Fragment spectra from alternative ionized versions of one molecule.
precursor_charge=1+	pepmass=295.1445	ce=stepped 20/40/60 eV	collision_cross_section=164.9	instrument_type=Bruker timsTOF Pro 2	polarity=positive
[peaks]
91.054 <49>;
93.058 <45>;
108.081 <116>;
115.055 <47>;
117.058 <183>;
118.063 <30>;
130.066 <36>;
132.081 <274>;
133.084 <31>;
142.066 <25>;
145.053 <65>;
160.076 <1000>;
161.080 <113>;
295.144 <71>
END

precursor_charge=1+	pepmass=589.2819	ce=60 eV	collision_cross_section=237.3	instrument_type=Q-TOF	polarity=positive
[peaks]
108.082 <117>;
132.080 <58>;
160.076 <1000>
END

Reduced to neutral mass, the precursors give 294.1372 from 295.1445 as [M+H]+; 294.1373 from 589.2819 as [2M+H]+.
- Suggest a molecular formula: C18H18N2O2
- Assign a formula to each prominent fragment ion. from the [M+H]+ precursor, 160.076 C10H10NO+; 145.053 C9H7NO+; 132.081 C9H10N+; 117.058 C8H7N+; 108.081 C7H10N+
- What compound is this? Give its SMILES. CN(C(=O)C1CC(=O)N(C)c2ccccc21)c1ccccc1
